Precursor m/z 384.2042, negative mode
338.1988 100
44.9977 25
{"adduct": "[M+HCOO]-", "neutral_mass": "339.2059", "candidate_formulas": "C19H25N5O (+0.3 ppm), C11H27ClFN9 (-0.6 ppm), C18H29NO5 (+4.2 ppm); 11 CHNOPSFCl formulas within 5 ppm", "formula": "C19H25N5O", "fragments": "338.1988 C19H24N5O-", "groups": "amide, secondary amine, aniline nitrogen, benzene ring, piperidine", "smiles": "c1(Nc2ccc(C)nn2)cccc(C(=O)NCC2(C)CCNCC2)c1", "name": "N-[(4-methylpiperidin-4-yl)methyl]-3-[(6-methylpyridazin-3-yl)amino]benzamide", "instrument": "Orbitrap ID-X", "collision_energy": "NCE 20"}
